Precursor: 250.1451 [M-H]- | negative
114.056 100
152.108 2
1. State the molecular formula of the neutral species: C14H21NO3
2. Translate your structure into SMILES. CC1CCC(=CC(=O)N2CCC(C(=O)O)C2)CC1
3. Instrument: Bruker timsTOF Pro 2
4. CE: 40 eV
5. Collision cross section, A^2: 171.7
